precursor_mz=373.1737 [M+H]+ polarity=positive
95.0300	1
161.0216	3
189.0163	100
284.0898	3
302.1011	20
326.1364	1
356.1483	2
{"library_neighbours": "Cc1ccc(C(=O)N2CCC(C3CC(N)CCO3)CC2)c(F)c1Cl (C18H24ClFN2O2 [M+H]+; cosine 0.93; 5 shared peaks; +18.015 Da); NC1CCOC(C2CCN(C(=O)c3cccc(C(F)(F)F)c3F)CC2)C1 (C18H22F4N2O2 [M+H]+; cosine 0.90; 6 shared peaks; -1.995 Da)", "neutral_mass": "372.1661", "formula": "C18H23F3N2O3", "precursor_ion": "C18H24F3N2O3+", "groups": "amide, primary amine, benzene ring, piperidine, trifluoromethyl", "smiles": "N1(C(=O)c2cccc(OC(F)(F)F)c2)CCC(C2CC(N)CCO2)CC1", "name": "2-{1-[3-(trifluoromethoxy)benzoyl]piperidin-4-yl}oxan-4-amine", "instrument": "Bruker timsTOF Pro 2", "collision_energy": "40 eV", "ccs": "182.6"}
